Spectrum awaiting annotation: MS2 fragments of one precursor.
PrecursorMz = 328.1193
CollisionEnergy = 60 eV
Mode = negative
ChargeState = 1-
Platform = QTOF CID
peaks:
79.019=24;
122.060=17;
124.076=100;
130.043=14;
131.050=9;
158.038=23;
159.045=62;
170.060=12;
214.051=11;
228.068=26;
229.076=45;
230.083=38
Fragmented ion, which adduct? [M-H]-. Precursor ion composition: C18H18NO5-. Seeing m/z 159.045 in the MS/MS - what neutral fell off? C8H11NO3. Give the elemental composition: C18H19NO5. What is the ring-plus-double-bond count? 10. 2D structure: Cc1oc(CN(C)C(=O)Cc2ccc3c(c2)CCO3)cc1C(=O)O.
